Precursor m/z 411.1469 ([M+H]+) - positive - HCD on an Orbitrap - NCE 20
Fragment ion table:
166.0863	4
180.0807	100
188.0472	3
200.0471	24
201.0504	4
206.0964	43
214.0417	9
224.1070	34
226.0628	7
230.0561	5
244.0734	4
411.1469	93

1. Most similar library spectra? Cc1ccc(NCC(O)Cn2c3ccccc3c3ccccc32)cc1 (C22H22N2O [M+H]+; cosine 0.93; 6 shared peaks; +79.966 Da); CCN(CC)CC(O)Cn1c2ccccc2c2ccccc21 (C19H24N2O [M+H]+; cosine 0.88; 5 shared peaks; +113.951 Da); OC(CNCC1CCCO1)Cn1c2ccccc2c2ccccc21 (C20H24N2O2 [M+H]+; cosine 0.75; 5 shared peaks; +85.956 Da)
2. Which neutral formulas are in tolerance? C23H23ClN2O3 (-0.2 ppm), C18H24Cl2N6O (+1.9 ppm), C19H21F3N4OS (+2.0 ppm), C24H18N4O3 (+4.2 ppm), C13H30Cl2FN4O3P (-5.0 ppm); 89 CHNOPSFCl formulas within 5 ppm
3. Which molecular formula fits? C23H23ClN2O3
4. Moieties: alcohol; methoxy; aniline nitrogen; benzene ring; indole; aryl chloride
5. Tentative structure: COc1cc(NCC(O)Cn2c3ccccc3c3ccccc32)c(OC)cc1Cl
